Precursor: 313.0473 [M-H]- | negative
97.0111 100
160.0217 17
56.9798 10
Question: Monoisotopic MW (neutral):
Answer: 314.0548
Question: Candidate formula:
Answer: C16H14N2OS2
Question: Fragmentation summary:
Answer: 97.0111 C5H5S-
Question: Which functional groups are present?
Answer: amide; pyridine; thiophene
Question: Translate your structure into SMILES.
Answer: c1cc(C(=O)NCc2cncc(-c3cccs3)c2)sc1C
Question: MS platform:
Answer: Orbitrap ID-X
Question: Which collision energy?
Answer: 60% (normalized)
